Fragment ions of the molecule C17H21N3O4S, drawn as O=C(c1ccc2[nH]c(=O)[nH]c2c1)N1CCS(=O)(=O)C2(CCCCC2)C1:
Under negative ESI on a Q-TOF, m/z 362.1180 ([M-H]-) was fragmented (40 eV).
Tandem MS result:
<mz>132.0331 133.0407 202.0626 270.1247 298.1559 362.1176</mz>
<intensity>6 21 4 100 8 67</intensity>
CCS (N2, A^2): 184.7
